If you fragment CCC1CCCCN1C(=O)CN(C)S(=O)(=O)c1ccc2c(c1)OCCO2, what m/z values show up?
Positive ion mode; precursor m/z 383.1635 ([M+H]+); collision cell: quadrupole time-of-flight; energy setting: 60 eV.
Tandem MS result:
strong (>30%): 107.0132 [C6H3O2+] 135.0444 [C8H7O2+]
medium (5-30%): 151.0395 163.0506 199.0070 [C8H7O4S+]
weak (<5%): 77.0392 [C6H5+] 79.0188 [C5H3O+]
